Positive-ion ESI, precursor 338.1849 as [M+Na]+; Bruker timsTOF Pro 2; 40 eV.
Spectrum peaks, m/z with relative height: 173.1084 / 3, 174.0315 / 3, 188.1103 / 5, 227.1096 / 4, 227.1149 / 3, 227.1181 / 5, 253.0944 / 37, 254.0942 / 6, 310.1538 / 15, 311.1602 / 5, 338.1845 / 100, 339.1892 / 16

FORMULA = C18H25N3O2
SMILES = C1CC(CNC(=O)NC(CN2CCCC2=O)c2ccccc2)C1
NAME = 3-(cyclobutylmethyl)-1-[2-(2-oxopyrrolidin-1-yl)-1-phenylethyl]urea
